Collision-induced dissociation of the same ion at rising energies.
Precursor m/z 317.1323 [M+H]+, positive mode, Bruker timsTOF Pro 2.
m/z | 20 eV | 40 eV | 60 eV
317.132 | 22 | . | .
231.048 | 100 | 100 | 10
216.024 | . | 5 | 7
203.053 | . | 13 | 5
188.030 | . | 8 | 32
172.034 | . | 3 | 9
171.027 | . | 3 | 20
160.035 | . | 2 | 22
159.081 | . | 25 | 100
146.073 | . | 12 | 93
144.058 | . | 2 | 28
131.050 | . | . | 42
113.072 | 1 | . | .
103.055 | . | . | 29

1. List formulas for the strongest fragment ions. 231.048 C13H11O2S+; 203.053 C12H11OS+; 188.030 C11H8OS+; 171.027 C11H7S+; 160.035 C10H8S+
2. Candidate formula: C17H20N2O2S
3. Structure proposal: COc1ccc(-c2cc(C(=O)N3CCC(N)C3)sc2C)cc1
